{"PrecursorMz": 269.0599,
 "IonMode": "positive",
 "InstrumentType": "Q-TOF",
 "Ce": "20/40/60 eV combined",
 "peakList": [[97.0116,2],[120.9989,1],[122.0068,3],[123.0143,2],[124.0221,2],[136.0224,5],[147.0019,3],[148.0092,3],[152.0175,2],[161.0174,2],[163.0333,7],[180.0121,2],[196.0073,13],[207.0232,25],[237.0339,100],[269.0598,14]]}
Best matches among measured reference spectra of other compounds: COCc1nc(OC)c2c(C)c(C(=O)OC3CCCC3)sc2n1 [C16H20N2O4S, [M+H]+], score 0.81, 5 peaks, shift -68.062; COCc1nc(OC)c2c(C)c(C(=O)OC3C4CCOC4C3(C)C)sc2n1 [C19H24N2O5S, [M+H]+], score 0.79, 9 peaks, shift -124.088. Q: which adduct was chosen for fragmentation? [M+H]+. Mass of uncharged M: 268.0518. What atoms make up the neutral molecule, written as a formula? C11H12N2O4S. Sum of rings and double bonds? 7. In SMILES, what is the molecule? COCc1nc(OC)c2c(C)c(C(=O)O)sc2n1.
